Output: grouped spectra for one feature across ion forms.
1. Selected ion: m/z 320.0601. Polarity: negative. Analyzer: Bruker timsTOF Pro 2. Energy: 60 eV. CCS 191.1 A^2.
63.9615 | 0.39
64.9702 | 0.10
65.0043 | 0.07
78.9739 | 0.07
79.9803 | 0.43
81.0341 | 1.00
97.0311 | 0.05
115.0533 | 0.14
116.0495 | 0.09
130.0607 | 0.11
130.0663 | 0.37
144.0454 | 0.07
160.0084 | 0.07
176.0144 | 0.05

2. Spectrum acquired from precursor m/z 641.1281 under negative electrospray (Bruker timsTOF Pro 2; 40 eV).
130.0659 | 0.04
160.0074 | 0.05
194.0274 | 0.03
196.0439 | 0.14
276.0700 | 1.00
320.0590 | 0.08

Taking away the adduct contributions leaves 321.0674 from 320.0601 as [M-H]-, 321.0677 from 641.1281 as [2M-H]-.
{"formula": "C15H15NO5S", "fragments": "from the [2M-H]- precursor, 320.0590 C15H14NO5S-, 276.0700 C14H14NO3S-, 196.0439 C9H10NO2S-, 160.0074 C5H6NO3S-, 130.0659 C9H8N-", "smiles": "Cc1oc(C(=O)O)cc1S(=O)(=O)NC1CCc2ccccc21"}
